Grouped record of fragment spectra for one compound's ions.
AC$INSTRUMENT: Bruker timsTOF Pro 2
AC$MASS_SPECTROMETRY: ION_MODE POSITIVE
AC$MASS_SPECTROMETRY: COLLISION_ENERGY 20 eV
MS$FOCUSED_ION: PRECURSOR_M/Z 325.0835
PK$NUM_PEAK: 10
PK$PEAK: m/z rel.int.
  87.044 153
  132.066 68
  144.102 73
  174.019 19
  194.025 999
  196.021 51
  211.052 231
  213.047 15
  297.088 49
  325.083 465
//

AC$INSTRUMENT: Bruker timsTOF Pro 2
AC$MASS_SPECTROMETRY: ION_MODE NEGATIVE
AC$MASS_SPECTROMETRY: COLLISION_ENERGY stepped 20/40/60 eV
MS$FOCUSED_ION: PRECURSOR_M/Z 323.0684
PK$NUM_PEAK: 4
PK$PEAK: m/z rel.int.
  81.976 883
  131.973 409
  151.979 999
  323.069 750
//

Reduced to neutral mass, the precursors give 324.0762 from 325.0835 as [M+H]+; 324.0757 from 323.0684 as [M-H]-.
{"formula": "C12H15F3N2O3S", "fragments": "from the [M+H]+ precursor, 297.088 C11H16F3N2O2S+; 144.102 C7H14NO2+; 132.066 C5H10NO3+; 87.044 C4H7O2+", "smiles": "CCC(NC(=O)C1COCCO1)c1nc(C(F)(F)F)cs1"}
